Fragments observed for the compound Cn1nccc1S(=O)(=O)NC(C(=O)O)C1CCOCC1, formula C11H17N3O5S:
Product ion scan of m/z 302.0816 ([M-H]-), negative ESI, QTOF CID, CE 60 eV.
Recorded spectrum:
77.966	100	NO2S-
81.033	7	C5H5O-
81.046	42	C4H5N2-
96.057	2
145.009	3	C4H5N2O2S-
160.018	63	C4H6N3O2S-
CCS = 162.1
